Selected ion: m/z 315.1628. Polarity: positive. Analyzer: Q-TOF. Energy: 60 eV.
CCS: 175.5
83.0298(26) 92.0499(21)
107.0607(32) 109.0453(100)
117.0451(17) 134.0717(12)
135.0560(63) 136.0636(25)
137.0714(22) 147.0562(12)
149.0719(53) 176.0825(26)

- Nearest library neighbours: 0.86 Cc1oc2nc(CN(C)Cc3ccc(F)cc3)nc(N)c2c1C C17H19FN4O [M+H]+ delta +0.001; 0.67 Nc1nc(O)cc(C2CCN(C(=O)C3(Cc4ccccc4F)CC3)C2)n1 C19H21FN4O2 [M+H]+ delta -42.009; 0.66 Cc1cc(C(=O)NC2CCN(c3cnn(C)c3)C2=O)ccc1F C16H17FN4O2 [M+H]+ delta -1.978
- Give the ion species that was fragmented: [M+H]+
- Monoisotopic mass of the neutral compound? 314.1543
- MolecularFormula: C17H19FN4O
- Which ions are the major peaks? 176.0825 C9H10N3O+; 149.0719 C8H9N2O+; 134.0717 C7H8N3+; 117.0451 C7H5N2+; 109.0453 C7H6F+
- Structure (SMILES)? Fc1cccc(CN(C)Cc2nc(N)c3c(C)c(C)oc3n2)c1
- Putative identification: 2-({[(3-fluorophenyl)methyl](methyl)amino}methyl)-5,6-dimethylfuro[2,3-d]pyrimidin-4-amine
